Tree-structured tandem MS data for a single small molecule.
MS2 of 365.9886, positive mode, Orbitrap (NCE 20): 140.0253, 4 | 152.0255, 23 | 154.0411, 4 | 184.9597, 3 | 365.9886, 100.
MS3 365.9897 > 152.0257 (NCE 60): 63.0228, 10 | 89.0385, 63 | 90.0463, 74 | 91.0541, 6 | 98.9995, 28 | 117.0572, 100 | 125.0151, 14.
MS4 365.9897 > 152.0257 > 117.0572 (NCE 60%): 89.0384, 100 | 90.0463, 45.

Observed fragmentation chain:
C16H14BrClNO2+ -(C8H7BrO2)-> C8H7ClN+ -(Cl)-> C8H7N+
- Identify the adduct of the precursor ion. [M+H]+
- Formula: C16H13BrClNO2
- Please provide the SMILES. Cc1cccc(Cl)c1N1Cc2cc(Br)ccc2OCC1=O
- What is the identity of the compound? 7-bromo-4-(2-chloro-6-methylphenyl)-2,3,4,5-tetrahydro-1,4-benzoxazepin-3-one
